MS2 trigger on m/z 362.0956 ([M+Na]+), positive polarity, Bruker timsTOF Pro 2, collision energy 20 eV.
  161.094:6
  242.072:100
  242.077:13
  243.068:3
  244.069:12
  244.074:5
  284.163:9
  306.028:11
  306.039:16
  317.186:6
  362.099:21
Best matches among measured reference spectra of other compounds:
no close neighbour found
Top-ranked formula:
C15H21N3O2S2
Exam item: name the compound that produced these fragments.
N-methyl-N-[(4-methyl-1,3-thiazol-2-yl)methyl]-6-(2-methylpropane-2-sulfonyl)pyridin-3-amine
In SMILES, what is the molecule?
Cc1csc(CN(C)c2ccc(S(=O)(=O)C(C)(C)C)nc2)n1
